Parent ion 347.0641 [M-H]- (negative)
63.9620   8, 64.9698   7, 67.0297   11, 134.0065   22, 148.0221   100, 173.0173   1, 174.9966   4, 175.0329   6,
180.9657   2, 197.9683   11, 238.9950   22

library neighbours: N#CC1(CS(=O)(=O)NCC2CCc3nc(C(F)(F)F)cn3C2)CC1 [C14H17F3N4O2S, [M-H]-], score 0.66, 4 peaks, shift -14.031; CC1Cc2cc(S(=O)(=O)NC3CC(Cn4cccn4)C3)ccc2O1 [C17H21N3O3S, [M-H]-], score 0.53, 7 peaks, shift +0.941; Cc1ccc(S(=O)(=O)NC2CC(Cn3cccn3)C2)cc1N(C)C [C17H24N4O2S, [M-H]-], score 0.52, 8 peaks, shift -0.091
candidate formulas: C15H16N4O2S2 (-0.3 ppm), C8H18Cl2N6O5 (-0.6 ppm), C10H8F4N8O2 (+2.1 ppm), C18H15F2O3P (-3.8 ppm), C10H11F3N8OS (-4.3 ppm); 61 CHNOPSFCl formulas within 5 ppm
formula: C15H16N4O2S2
fragments: 238.9950 C9H7N2O2S2-, 197.9683 C7H4NO2S2-, 134.0065 C7H4NS-, 67.0297 C3H3N2-, 63.9620 O2S-
smiles: c12cc(S(=O)(=O)NC3CC(Cn4cccn4)C3)cnc1ccs2
instrument: Orbitrap ID-X
collision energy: NCE 45
